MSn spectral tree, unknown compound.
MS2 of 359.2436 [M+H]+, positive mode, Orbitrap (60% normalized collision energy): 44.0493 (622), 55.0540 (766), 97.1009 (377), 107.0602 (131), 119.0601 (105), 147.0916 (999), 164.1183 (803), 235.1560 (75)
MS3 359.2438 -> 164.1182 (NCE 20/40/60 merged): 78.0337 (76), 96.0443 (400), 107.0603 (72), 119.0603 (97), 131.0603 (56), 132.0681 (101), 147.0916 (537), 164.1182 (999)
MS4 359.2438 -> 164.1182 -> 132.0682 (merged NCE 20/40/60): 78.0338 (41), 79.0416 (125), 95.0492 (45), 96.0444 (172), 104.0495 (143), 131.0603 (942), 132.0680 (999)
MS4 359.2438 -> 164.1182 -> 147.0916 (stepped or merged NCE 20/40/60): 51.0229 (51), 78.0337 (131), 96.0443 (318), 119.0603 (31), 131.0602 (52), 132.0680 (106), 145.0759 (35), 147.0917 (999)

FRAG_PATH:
C20H31N4O2+ -(C11H17NO2)-> C9H14N3+ -(CH6N)-> C8H8N2+
C20H31N4O2+ -(C11H17NO2)-> C9H14N3+ -(H3N)-> C9H11N2+
Elemental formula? C20H30N4O2
Candidate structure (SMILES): CC(NC(=O)CC1CCCCC1)C(=O)NC1CCN(c2ccccn2)C1
